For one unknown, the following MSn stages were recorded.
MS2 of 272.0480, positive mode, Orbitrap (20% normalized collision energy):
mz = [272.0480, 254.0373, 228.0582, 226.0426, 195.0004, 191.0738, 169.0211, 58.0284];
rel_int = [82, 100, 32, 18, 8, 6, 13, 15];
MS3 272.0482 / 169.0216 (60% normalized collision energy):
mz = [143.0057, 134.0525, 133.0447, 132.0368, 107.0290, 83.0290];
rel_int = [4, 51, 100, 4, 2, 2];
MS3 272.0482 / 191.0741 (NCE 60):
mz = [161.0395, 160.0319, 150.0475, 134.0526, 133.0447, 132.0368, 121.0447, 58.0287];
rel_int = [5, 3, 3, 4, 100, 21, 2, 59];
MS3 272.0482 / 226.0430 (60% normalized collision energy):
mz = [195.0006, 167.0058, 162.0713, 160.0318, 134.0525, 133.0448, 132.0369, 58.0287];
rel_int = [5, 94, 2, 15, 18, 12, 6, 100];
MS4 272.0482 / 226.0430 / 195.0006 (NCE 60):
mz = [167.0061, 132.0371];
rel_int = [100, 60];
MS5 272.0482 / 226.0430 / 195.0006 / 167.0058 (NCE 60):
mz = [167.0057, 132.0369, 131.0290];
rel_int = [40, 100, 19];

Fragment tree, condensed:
C12H12ClFNO3+, minus C3H5NO3 gives C9H7ClF+
C12H12ClFNO3+, minus CH2ClO2 gives C11H10FNO+
C12H12ClFNO3+, minus CH2O2 gives C11H10ClFNO+, minus CH5N gives C10H5ClFO+, minus CO gives C9H5ClF+
Question: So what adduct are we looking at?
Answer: [M+H]+
Question: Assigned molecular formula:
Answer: C12H11ClFNO3
Question: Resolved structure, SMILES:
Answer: CN1C(=O)CC(C(=O)O)C1c1ccc(Cl)c(F)c1
